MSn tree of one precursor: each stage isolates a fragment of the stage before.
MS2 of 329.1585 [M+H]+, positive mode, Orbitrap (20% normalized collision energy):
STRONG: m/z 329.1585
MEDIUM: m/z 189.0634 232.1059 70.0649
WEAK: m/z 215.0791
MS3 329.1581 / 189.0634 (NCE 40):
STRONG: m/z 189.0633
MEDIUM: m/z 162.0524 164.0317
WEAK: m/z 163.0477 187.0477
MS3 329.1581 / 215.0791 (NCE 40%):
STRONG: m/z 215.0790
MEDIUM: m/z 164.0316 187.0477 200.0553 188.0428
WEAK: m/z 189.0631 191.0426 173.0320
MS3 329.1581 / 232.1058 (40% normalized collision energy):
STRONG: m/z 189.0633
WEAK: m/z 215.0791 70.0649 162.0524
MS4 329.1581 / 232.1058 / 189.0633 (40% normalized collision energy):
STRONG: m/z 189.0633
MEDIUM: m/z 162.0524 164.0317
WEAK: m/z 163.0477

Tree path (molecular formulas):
C15H20F3N4O+, minus C7H12N2O gives C8H8F3N2+
C15H20F3N4O+, minus C5H10N2O gives C10H10F3N2+
C15H20F3N4O+, minus C5H7NO gives C10H13F3N3+, minus C2H5N gives C8H8F3N2+
Give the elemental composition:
C15H19F3N4O
Any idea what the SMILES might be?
O=C1NCCCC1N1CCN(c2ccc(C(F)(F)F)cn2)CC1
